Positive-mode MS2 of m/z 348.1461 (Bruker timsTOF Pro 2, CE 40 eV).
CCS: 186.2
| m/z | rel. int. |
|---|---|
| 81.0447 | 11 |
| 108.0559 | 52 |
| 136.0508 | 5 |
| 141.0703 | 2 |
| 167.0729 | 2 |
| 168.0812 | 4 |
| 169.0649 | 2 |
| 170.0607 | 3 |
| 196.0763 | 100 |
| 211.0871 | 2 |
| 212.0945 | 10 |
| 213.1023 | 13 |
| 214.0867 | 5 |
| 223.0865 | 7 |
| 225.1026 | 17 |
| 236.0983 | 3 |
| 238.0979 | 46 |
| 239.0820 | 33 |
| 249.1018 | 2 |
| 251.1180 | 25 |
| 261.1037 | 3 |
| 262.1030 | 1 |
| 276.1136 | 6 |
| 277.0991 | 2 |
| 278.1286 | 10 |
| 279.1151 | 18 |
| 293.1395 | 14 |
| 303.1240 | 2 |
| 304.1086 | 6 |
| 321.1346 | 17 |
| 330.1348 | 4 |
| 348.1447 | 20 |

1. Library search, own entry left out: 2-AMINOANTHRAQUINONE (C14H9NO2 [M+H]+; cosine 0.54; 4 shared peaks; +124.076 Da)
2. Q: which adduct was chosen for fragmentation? [M+H]+
3. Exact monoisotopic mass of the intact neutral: 347.1382
4. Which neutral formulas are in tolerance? C11H19ClFN9O (+0.9 ppm), C19H17N5O2 (+1.7 ppm), C11H21N7O4S (+3.6 ppm), C16H23F2NO3S (+6.2 ppm), C16H18F5N3 (-9.4 ppm); 63 CHNOPSFCl formulas within 10 ppm
5. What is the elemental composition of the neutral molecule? C19H17N5O2
6. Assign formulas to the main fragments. 279.1151 C17H15N2O2+, 251.1180 C16H15N2O+, 239.0820 C14H11N2O2+, 225.1026 C14H13N2O+, 213.1023 C13H13N2O+, 212.0945 C11H10N5+, 196.0763 C13H10NO+, 108.0559 C5H6N3+
7. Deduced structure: O=C(Nc1cccc(-c2ccc3c(c2)CCO3)n1)C1(n2cncn2)CC1
